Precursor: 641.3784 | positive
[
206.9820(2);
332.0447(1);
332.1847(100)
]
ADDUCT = [2M+Na]+
FORMULA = C17H27NO4
INSTRUMENT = Bruker timsTOF Pro 2
COLLISION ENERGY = 60 eV
CCS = 251.0
